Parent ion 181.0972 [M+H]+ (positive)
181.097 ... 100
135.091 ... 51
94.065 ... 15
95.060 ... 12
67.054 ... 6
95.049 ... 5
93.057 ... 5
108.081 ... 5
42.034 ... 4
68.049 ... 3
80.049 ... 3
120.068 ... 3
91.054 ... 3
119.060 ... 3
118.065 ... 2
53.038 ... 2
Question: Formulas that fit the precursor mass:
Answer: C9H12N2O2 (+0.3 ppm)
Question: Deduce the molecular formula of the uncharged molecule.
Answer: C9H12N2O2
Question: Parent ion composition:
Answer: C9H13N2O2+
Question: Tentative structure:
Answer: c1nn(C)c2c1CCC(C(=O)O)C2
Question: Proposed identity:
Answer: 1-methyl-4,5,6,7-tetrahydro-1H-indazole-6-carboxylic acid
Question: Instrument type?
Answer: Orbitrap ID-X
Question: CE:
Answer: merged NCE 20/45/60
